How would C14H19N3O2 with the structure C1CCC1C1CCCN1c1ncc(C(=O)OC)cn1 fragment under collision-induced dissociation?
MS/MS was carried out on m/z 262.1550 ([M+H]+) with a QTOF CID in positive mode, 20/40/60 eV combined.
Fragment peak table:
+++ [>30%]: 262.1557 / 166.0615
++ [5-30%]: 67.0545 / 109.1015 / 154.0616 / 81.0702 / 134.0352 / 79.0547 / 122.0354
+ [<5%]: 137.0353 / 206.0920 / 107.0242
